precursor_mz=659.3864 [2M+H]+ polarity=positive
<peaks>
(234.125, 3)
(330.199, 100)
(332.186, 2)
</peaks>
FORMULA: C19H24FN3O
PRECURSOR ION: C38H49F2N6O2+
INSTRUMENT: Bruker timsTOF Pro 2
COLLISION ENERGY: 20 eV
CCS: 244.9
